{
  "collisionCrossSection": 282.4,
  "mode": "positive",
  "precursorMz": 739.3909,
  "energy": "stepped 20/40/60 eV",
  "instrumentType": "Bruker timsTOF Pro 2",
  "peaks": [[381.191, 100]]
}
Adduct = [2M+Na]+
Formula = C19H26N4O3
